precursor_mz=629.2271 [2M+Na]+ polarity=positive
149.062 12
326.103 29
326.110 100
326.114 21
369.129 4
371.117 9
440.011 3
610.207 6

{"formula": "C13H16F3N3O2", "instrument": "Bruker timsTOF Pro 2", "collision_energy": "stepped 20/40/60 eV", "ccs": "233.0"}
